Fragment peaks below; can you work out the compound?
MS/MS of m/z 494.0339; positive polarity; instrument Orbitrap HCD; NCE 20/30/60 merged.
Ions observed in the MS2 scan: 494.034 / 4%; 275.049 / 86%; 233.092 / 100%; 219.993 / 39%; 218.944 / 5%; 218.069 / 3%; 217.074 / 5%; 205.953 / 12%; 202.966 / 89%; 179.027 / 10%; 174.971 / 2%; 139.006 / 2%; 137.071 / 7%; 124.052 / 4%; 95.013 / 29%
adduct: [M+H]+
neutral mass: 493.0266
precursor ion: C21H18Cl2N3O5S+
formula: C21H17Cl2N3O5S
rdbe: 14
groups: amide; methoxy; aniline nitrogen; benzene ring; furan; aryl chloride
smiles: COc1ccc(NC(=O)c2ccco2)cc1NC(=S)NC(=O)c1cc(Cl)cc(Cl)c1OC
